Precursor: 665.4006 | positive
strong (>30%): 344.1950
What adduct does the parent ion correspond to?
[2M+Na]+
Empirical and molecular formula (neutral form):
C17H27N3O3
Instrument:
Bruker timsTOF Pro 2
Which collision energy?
40 eV
Collision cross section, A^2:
249.5
